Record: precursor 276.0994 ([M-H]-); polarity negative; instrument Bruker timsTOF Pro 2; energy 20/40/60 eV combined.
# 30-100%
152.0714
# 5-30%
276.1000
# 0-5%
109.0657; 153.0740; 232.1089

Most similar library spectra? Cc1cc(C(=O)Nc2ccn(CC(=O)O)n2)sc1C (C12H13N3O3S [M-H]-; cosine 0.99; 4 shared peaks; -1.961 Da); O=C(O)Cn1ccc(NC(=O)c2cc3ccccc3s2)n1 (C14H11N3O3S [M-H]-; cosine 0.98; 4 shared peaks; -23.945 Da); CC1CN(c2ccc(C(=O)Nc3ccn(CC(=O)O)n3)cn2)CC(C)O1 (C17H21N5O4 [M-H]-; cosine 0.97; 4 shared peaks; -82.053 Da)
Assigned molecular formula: C13H15N3O4
Major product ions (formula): 152.0714 C8H10NO2-, 109.0657 C7H9O-
Structural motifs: carboxylic acid; amide; furan; pyrazole
Structural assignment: CC(C)c1ccoc1C(=O)Nc1ccn(CC(=O)O)n1
